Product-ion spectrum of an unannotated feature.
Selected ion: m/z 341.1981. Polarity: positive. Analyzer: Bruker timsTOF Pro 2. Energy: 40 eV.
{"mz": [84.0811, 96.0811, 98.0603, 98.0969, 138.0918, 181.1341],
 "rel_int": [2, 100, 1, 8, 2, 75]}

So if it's [M+H]+, the molecule itself is 341.1981 - 1.0073 = 340.1908 Da.
Elemental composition C19H24N4O2 (+2.6 ppm, RDBE 10), picked from 37 formulas within 10 ppm.
Given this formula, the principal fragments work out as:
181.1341 C10H17N2O+, loss of C9H8N2O
98.0969 C6H12N+, loss of C13H13N3O2
96.0811 C6H10N+, loss of C13H15N3O2
Identified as 1-{1-[2-(3-phenyl-1,2,4-oxadiazol-5-yl)ethyl]piperidin-3-yl}pyrrolidin-2-one (C19H24N4O2); SMILES: O=C1CCCN1C1CCCN(CCc2nc(-c3ccccc3)no2)C1
